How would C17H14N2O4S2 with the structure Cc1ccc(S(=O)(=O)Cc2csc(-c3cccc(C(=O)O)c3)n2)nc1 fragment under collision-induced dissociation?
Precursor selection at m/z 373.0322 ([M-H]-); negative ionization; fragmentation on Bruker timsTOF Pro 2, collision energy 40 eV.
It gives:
mzs: [91.0426,107.0380,155.0045,173.0305,217.0214,281.0765]
intensities: [0.067,1.000,0.181,0.055,0.022,0.027]
label: ["C6H5N-",null,"C6H5NO2S-",null,"C11H7NO2S-",null]
CCS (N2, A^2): 180.4
